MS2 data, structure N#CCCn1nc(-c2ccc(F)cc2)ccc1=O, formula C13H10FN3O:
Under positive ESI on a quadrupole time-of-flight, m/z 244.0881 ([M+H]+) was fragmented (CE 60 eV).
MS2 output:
picco 73.0078: 5
picco 74.0159: 29
picco 75.0238: 38
picco 80.0134: 12
picco 83.0299: 5
picco 89.0391: 4
picco 95.0298: 100
picco 109.0458: 13
picco 111.0481: 9
picco 113.0401: 4
picco 116.0512: 5
picco 122.0409: 8
picco 126.0344: 5
picco 133.0451: 25
picco 146.0414: 13
picco 146.0538: 5
CCS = 155.7
